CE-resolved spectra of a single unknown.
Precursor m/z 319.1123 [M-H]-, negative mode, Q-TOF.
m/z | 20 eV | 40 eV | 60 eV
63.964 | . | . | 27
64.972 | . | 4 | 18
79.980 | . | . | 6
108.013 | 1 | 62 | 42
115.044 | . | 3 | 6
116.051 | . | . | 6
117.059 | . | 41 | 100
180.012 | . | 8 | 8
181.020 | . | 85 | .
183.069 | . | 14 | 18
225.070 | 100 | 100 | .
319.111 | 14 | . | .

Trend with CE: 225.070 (C10H13N2O2S-) dominant early, 117.059 (C8H7N-) dominant late.
FORMULA	C16H20N2O3S
SMILES	CCNS(=O)(=O)c1ccc2c(c1)N(C(=O)C1=CCCC1)CC2
NAME	1-(cyclopent-1-ene-1-carbonyl)-N-ethyl-2,3-dihydro-1H-indole-6-sulfonamide
